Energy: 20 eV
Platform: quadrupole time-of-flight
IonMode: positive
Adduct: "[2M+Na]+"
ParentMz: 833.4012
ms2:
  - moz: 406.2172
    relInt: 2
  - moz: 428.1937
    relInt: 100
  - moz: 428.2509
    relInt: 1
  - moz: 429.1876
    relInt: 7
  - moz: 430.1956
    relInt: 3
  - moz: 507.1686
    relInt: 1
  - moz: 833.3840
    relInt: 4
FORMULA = C24H27N3O3
FRAGMENTS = 428.1937 C24H27N3NaO3+
